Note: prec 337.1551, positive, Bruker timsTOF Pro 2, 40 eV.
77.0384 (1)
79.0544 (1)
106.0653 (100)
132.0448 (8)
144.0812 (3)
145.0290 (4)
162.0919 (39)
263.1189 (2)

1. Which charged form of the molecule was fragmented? [M+H]+
2. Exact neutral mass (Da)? 336.1474
3. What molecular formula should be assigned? C20H20N2O3
4. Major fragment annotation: 162.0919 C10H12NO+, 145.0290 C9H5O2+, 144.0812 C10H10N+, 132.0448 C8H6NO+, 106.0653 C7H8N+
5. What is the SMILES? CCC(=O)Nc1ccccc1CN(C)C(=O)c1cc2ccccc2o1
